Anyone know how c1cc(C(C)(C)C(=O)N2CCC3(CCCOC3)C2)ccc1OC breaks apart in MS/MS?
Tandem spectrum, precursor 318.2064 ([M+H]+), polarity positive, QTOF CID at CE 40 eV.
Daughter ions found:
91.055 -> 26; 107.086 -> 23; 109.065 -> 57; 111.081 -> 51
121.066 -> 182; 124.113 -> 21; 140.108 -> 43; 149.097 -> 999
170.118 -> 45; 182.154 -> 623; 210.150 -> 108; 318.207 -> 52
